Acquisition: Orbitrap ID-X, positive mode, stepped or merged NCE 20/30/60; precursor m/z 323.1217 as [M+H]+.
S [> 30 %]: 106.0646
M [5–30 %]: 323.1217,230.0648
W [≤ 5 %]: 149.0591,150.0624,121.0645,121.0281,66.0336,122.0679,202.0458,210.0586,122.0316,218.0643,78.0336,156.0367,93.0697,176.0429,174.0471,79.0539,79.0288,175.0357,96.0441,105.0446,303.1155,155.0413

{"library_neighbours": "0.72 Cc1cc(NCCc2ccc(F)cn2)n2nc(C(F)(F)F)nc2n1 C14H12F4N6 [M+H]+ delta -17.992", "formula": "C14H13F3N6", "precursor_ion": "C14H14F3N6+", "fragments": "230.0648 C8H7F3N5+; 106.0646 C7H8N+", "smiles": "n12nc(N(C)CCc3ccncc3)ccc1nnc2C(F)(F)F", "name": "N-methyl-N-[2-(pyridin-4-yl)ethyl]-3-(trifluoromethyl)-[1,2,4]triazolo[4,3-b]pyridazin-6-amine"}
